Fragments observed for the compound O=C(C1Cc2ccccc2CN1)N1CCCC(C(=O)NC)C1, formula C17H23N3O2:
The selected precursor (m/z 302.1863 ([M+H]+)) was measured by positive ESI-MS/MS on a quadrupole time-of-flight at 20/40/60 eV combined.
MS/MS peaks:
# w, <5%
103.0549 [C8H7+], 125.1081 [C7H13N2+]
# m, 5-30%
302.1870 [C17H24N3O2+], 84.0816 [C5H10N+], 112.0764 [C6H10NO+], 117.0579 [C8H7N+], 115.0549 [C9H7+], 114.0921 [C6H12NO+], 105.0706 [C8H9+]
# s, >30%
132.0813 [C9H10N+], 143.1186 [C7H15N2O+], 130.0657 [C9H8N+]
